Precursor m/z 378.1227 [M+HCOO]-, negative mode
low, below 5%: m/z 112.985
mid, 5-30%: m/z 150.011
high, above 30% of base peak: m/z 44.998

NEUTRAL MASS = 333.1244
CANDIDATE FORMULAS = C17H20ClN3O2 (+0.3 ppm), C10H20ClN9S (-1.8 ppm), C13H18F3N5S (+3.0 ppm), C11H24FNO7S (-3.8 ppm); 26 CHNOPSFCl formulas within 5 ppm
FORMULA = C17H20ClN3O2
FRAGMENTS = 150.011 C8H5ClN-
RDBE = 9
SMILES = C(N)(=O)C1CCCN(C(=O)CCn2ccc3cc(Cl)ccc32)C1
INSTRUMENT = Orbitrap ID-X
COLLISION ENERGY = NCE 20
